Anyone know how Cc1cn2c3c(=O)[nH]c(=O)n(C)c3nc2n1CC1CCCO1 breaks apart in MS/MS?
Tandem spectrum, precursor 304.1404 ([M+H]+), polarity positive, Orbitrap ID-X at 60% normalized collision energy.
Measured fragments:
41.038 5 C3H5+
43.018 100 C2H3O+
55.054 14 C4H7+
57.033 5 C3H5O+
57.069 17 C4H9+
67.054 35 C5H7+
85.064 17 C5H9O+
108.055 11
121.028 7
121.064 8
122.071 10
135.066 11
149.082 48
176.093 8 C8H10N5+
177.077 30
202.072 14 C9H8N5O+
220.083 77 C9H10N5O2+
233.140 16
261.135 12
